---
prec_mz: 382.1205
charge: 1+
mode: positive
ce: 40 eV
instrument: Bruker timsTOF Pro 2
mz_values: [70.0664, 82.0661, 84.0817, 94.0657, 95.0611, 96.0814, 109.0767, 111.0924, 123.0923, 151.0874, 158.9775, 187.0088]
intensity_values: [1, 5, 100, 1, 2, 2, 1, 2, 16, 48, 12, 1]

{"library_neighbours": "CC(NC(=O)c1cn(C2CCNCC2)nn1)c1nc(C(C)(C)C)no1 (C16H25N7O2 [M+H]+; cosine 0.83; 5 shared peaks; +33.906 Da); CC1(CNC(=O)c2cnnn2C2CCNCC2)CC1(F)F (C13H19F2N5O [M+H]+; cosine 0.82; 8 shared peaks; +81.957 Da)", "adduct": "[M+H]+", "formula": "C17H21Cl2N5O", "name": "N-[1-(2,6-dichlorophenyl)propan-2-yl]-1-[(pyrrolidin-2-yl)methyl]-1H-1,2,3-triazole-4-carboxamide", "smiles": "CC(Cc1c(Cl)cccc1Cl)NC(=O)c1cn(CC2CCCN2)nn1"}
